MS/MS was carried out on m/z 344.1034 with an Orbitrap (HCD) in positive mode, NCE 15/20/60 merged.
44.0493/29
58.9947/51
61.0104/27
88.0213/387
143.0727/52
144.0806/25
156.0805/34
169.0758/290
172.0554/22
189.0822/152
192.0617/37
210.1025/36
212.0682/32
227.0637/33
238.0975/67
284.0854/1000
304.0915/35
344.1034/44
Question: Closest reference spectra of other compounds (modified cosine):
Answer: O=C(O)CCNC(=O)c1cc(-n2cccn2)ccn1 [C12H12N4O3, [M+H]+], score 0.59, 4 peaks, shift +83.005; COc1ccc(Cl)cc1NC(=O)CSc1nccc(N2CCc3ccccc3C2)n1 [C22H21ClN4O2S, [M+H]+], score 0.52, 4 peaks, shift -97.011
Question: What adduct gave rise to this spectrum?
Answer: [M+H]+
Question: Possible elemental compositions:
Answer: C14H27Cl2NS2 (-0.2 ppm), C13H13N9OS (-0.7 ppm), C15H16F3N3OS (-1.4 ppm), C10H19F2N5O2S2 (+3.8 ppm), C10H19FN3O7P (+4.8 ppm); 43 CHNOPSFCl formulas within 5 ppm
Question: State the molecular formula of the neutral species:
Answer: C15H16F3N3OS
Question: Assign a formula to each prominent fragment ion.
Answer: 284.0854 C15H14N3OS+; 210.1025 C13H12N3+; 192.0617 C11H8F2N+; 189.0822 C11H10FN2+; 169.0758 C11H9N2+; 143.0727 C10H9N+; 88.0213 C3H6NS+; 58.9947 C2H3S+
Question: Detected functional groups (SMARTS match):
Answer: amide; secondary amine; thioether; benzene ring; indole; trifluoromethyl
Question: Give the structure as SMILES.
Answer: [nH]1c(C(F)(F)F)c(CCNC(=O)C2CSCN2)c2ccccc12
